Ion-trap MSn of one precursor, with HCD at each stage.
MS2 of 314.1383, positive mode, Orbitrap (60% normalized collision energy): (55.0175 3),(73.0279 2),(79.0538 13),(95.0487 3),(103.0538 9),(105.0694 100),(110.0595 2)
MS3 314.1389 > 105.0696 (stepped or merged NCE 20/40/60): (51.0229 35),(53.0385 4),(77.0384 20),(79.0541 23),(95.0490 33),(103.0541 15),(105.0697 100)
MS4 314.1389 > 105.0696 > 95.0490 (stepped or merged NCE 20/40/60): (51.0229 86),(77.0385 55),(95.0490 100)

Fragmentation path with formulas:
C18H20NO4+ -(C10H11NO4)-> C8H9+
Question: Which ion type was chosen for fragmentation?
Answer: [M+H]+
Question: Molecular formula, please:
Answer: C18H19NO4
Question: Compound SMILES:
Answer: O=C(O)CCC(=O)Nc1cccc(OCCc2ccccc2)c1
